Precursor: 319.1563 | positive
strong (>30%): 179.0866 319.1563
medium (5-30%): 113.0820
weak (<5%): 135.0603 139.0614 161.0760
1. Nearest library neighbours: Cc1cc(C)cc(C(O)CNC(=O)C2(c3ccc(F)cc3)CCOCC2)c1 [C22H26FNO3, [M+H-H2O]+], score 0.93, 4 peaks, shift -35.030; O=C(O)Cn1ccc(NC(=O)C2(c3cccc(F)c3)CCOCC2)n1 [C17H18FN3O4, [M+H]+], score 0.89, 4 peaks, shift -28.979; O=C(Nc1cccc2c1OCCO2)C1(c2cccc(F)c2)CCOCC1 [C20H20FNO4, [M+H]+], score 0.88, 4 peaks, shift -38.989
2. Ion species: [M+H]+
3. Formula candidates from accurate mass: C16H19FN4O2 (-0.6 ppm), C9H19FN10S (-2.7 ppm), C13H25F3O3S (+4.3 ppm); 20 CHNOPSFCl formulas within 5 ppm
4. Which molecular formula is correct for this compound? C16H19FN4O2
5. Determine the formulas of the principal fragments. 179.0866 C11H12FO+; 161.0760 C11H10F+; 113.0820 C4H9N4+
6. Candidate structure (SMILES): CCn1cnnc1NC(=O)C1(c2cccc(F)c2)CCOCC1
7. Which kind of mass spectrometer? Orbitrap ID-X
8. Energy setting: NCE 20%
